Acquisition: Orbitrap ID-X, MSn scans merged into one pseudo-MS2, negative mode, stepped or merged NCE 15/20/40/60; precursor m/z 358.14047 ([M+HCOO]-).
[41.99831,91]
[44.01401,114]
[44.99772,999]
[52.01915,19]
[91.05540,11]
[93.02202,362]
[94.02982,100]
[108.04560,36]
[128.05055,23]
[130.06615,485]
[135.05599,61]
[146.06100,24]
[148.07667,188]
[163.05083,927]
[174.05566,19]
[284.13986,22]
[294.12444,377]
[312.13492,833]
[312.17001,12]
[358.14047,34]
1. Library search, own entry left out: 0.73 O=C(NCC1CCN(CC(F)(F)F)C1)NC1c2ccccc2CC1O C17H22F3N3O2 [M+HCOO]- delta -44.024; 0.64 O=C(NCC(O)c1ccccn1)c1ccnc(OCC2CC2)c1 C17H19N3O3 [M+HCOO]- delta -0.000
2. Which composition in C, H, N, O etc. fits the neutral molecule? C17H19N3O3
3. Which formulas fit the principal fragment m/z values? 312.13492 C17H18N3O3-, 294.12444 C17H16N3O2-, 163.05083 C8H7N2O2-, 148.07667 C9H10NO-, 130.06615 C9H8N-, 94.02982 C5H4NO-, 93.02202 C5H3NO-, 44.01401 CH2NO-
4. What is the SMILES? COc1cc(CNC(=O)NC2c3ccccc3CC2O)ccn1
